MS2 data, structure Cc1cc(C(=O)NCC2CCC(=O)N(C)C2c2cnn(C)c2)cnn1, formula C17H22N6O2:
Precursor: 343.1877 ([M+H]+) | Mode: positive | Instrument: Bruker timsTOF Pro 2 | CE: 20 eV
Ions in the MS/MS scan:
strong (>30%): 206.1291
medium (5-30%): 133.0763 150.0671 175.0862 194.1290 343.1891
